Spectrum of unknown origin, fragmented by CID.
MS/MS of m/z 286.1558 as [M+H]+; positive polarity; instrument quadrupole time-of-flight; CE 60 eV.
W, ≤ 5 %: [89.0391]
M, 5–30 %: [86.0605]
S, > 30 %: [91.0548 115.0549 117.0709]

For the [M+H]+ case the neutral comes to 286.1558 - 1.0073 = 285.1485 Da.
formula_candidates=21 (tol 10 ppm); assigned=C16H19N3O2; error=+2.8 ppm; rdbe=9
Fragment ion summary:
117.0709 C9H9+, loss of C7H11N3O2
115.0549 C9H7+, loss of C7H13N3O2
91.0548 C7H7+, loss of C9H13N3O2; benzyl/tropylium
86.0605 C4H8NO+, loss of C12H12N2O
Parts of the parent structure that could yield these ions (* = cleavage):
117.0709 *C1Cc2ccccc2C1
115.0549 *C1Cc2ccccc2C1
Formula C16H19N3O2 - structure CCc1onc(C)c1NC(=O)NC1Cc2ccccc2C1.
